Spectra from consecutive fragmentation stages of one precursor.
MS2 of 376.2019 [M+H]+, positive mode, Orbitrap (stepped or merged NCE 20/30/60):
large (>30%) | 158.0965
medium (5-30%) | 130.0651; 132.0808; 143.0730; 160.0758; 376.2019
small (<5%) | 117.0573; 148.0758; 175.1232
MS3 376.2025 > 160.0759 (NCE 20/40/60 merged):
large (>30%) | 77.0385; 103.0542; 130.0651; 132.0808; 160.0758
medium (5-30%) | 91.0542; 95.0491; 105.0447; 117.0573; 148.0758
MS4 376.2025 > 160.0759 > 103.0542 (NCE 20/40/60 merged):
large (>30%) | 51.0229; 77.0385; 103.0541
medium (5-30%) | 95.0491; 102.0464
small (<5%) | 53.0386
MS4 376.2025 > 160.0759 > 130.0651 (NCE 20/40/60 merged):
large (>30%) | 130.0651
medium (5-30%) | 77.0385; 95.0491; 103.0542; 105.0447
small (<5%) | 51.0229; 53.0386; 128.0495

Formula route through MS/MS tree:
C23H26N3O2+ -(C13H16N2O)-> C10H10NO+ -(C2H3NO)-> C8H7+
C23H26N3O2+ -(C13H16N2O)-> C10H10NO+ -(CH2O)-> C9H8N+
1. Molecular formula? C23H25N3O2
2. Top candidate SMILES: COc1cccc2ccn(CCC(=O)NCCc3cn(C)c4ccccc34)c12
3. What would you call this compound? 3-(7-methoxy-1H-indol-1-yl)-N-[2-(1-methyl-1H-indol-3-yl)ethyl]propanamide
